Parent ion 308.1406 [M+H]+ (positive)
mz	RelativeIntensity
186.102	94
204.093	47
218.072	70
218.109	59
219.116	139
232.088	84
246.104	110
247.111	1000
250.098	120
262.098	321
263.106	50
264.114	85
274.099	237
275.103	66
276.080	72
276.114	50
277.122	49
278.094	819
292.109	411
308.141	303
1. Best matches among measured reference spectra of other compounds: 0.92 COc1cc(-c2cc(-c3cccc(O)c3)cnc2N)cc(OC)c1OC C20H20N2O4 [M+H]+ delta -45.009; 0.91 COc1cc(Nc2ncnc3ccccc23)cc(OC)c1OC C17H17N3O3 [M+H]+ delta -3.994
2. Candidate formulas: C15H18FN3O3 (+0.3 ppm), C12H23Cl2N5 (+0.9 ppm), C10H21F4N3OS (-2.7 ppm); 17 CHNOPSFCl formulas within 5 ppm
3. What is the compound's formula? C15H18FN3O3
4. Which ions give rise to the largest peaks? 292.109 C14H15FN3O3+; 278.094 C13H13FN3O3+; 274.099 C14H13FN3O2+; 262.098 C13H13FN3O2+; 219.116 C12H14FN3+
5. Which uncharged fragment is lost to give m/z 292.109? CH4
6. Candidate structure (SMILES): COc1cc(Nc2ncnc(CC)c2F)cc(OC)c1OC
7. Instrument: Orbitrap ID-X
8. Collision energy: NCE 45%
